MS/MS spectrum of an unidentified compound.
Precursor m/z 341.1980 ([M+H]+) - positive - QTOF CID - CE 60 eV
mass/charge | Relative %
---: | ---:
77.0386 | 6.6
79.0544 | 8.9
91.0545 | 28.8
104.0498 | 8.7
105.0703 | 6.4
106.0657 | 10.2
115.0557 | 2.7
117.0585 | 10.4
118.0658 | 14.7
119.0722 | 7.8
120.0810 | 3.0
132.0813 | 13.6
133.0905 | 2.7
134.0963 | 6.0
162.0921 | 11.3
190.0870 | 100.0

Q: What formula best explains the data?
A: C19H24N4O2
Q: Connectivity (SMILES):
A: O=C(c1ccc(N2CCOCC2)cc1)N1CCCC1Cn1cccn1
Q: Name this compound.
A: 4-(4-{2-[(1H-pyrazol-1-yl)methyl]pyrrolidine-1-carbonyl}phenyl)morpholine
